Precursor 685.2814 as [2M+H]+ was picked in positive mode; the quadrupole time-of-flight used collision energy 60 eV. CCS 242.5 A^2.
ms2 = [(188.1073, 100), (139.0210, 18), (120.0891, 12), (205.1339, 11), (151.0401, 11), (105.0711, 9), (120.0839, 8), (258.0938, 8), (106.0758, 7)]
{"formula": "C19H19FN2O3", "fragments": "205.1339 C12H17N2O+; 188.1073 C12H14NO+", "rdbe": "11", "name": "2-fluoro-6-hydroxy-N-({2-[(2-oxopyrrolidin-1-yl)methyl]phenyl}methyl)benzamide", "smiles": "O=C(NCc1ccccc1CN1CCCC1=O)c1c(O)cccc1F"}
